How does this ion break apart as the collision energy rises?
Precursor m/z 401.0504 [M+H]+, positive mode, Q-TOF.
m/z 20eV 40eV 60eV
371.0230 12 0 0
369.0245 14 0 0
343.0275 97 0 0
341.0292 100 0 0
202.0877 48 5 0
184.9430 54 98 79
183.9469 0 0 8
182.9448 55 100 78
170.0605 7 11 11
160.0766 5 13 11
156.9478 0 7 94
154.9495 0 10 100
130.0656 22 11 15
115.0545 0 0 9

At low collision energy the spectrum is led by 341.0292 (C17H14BrN2O+); at high energy, 154.9495 (C6H4Br+) takes over.
Question: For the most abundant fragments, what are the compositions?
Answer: 369.0245 C18H14BrN2O2+, 341.0292 C17H14BrN2O+, 202.0877 C12H12NO2+, 182.9448 C7H4BrO+, 170.0605 C11H8NO+, 160.0766 C10H10NO+, 154.9495 C6H4Br+, 130.0656 C9H8N+
Question: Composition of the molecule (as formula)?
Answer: C19H17BrN2O3
Question: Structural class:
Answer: Benzene and substituted derivatives
Question: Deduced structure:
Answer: c1[nH]c2ccccc2c1CC(NC(=O)c1ccccc1Br)C(=O)OC
